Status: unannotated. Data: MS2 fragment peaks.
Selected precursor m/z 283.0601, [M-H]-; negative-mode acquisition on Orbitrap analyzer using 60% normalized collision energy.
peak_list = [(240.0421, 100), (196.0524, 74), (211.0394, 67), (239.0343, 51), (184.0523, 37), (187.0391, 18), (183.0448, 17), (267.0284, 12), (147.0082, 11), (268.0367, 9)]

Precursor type [M-H]-; M(neutral) = 283.0601 + 1.0073 = 284.0674 Da.
The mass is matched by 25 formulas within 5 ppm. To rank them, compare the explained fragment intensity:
C14H14F2O2S -3.1 ppm, 100%
C16H12O5 -3.9 ppm, 100%
C7H14FN4O5P -4.3 ppm, 100%
C9H9FN6O4 +1.6 ppm, 95%
Tied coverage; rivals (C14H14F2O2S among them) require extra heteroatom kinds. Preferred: C16H12O5, -3.9 ppm, RDBE 11.
Candidate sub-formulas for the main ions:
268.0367 C15H8O5-, loss of a methyl radical (CH3)
267.0284 C15H7O5-, loss of CH4
240.0421 C14H8O4-, loss of C2H3O
239.0343 C14H7O4-, loss of C2H4O
147.0082 C8H3O3-, loss of C8H8O2
Name: Glycitein; Formula: C16H12O5; SMILES: COc1cc2c(=O)c(-c3ccc(O)cc3)coc2cc1O
What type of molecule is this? Isoflav-2-enes
